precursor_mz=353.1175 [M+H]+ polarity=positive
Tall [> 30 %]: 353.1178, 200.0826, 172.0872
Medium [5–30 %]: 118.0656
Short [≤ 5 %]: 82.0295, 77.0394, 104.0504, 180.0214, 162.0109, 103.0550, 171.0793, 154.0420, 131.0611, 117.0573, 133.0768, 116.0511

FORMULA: C19H17ClN4O
FRAGMENTS: 200.0826 C11H10N3O+; 172.0872 C10H10N3+; 118.0656 C8H8N+
GROUPS: amide, benzene ring, aryl chloride
SMILES: Cn1c(CC(=O)N2CCc3ccc(Cl)cc32)nnc1-c1ccccc1
NAME: 1-(6-chloro-2,3-dihydro-1H-indol-1-yl)-2-(4-methyl-5-phenyl-4H-1,2,4-triazol-3-yl)ethan-1-one
INSTRUMENT: Bruker timsTOF Pro 2
COLLISION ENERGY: 20/40/60 eV combined
CCS: 190.5
